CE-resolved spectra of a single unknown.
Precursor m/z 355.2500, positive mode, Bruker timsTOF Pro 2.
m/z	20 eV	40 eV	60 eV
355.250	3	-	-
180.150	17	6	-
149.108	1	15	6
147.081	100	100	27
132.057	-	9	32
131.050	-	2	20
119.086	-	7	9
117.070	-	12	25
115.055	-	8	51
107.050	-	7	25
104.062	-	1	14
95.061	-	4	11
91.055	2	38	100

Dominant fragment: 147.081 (C10H11O+) at low energy, 91.055 (C7H7+) at high energy.
Question: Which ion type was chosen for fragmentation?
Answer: [M+H]+
Question: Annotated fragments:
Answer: 180.150 C10H18N3+, 149.108 C9H13N2+, 147.081 C10H11O+, 131.050 C9H7O+, 117.070 C9H9+, 115.055 C9H7+, 107.050 C7H7O+, 104.062 C8H8+
Question: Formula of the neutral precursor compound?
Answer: C21H30N4O
Question: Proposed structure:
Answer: COc1ccccc1C=CCNCC1CCCN(C)C1c1ccnn1C
